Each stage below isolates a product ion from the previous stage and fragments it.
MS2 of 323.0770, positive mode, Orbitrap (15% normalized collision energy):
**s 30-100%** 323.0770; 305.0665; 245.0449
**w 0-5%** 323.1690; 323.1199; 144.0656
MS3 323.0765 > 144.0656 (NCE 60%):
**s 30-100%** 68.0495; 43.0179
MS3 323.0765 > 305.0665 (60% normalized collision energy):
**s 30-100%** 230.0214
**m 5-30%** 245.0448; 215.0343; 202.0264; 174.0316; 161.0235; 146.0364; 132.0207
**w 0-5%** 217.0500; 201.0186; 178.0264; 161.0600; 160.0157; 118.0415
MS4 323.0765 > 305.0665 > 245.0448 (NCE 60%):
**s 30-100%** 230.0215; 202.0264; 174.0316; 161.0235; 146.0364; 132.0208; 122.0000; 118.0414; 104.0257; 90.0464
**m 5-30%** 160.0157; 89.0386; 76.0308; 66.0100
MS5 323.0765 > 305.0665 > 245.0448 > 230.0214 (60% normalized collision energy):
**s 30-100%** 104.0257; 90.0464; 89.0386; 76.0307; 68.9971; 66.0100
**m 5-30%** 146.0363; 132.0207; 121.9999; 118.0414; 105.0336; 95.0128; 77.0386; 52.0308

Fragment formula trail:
C15H15O8+ -(H2O)-> C15H13O7+ -(C2H4O2)-> C13H9O5+ -(CH3)-> C12H6O5+
- Precursor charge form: [M+H]+
- What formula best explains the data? C15H14O8
- In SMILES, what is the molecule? COC(=O)c1c(O)c(O)cc2oc3c(c(=O)c12)COC(C)(O)C3
- Name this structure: methyl 3,7,8-trihydroxy-3-methyl-10-oxo-1,4-dihydropyrano[4,3-b]chromene-9-carboxylate
